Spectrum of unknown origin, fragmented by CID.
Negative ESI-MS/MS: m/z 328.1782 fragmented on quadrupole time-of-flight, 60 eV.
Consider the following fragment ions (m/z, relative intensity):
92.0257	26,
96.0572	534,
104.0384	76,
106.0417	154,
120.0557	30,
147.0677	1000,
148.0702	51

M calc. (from [M-H]-): 328.1782 + 1.0073 = 329.1855 Da
10 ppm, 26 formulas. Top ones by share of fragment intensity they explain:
C17H23N5O2 +0.9 ppm, 97%
C14H24FN5O3 -2.6 ppm, 100%
C12H24ClN9 +3.5 ppm, 97%
C15H22F3N5 +8.3 ppm, 100%
Explained-intensity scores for C17H23N5O2 and C15H22F3N5 are indistinguishable; the molecular formula is C17H23N5O2 (+0.9 ppm, RDBE 9).
Reading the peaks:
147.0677 C7H7N4-, loss of C10H15NO2
104.0384 C6H4N2-, loss of C11H18N3O2
Substructures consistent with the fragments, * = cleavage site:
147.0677 *Nc1ccnc2cc(C)nn12
Identification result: 1-{2-methylpyrazolo[1,5-a]pyrimidin-7-yl}-3-[1-(oxan-2-yl)cyclobutyl]urea (C17H23N5O2) with SMILES Cc1cc2nccc(NC(=O)NC3(C4CCCCO4)CCC3)n2n1.
